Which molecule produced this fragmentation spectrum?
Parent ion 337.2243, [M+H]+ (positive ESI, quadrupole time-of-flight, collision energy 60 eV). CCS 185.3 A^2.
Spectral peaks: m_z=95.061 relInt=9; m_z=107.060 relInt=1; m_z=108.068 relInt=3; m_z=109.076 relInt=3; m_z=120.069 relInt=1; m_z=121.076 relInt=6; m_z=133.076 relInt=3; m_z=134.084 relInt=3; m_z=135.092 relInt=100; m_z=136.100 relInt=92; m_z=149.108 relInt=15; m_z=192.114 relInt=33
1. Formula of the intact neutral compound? C17H28N4O3
2. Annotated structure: CCOCC1CN(C(=O)NCC2CCCn3cc(C)nc32)CCO1
3. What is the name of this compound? 2-(ethoxymethyl)-N-({2-methyl-5H,6H,7H,8H-imidazo[1,2-a]pyridin-8-yl}methyl)morpholine-4-carboxamide
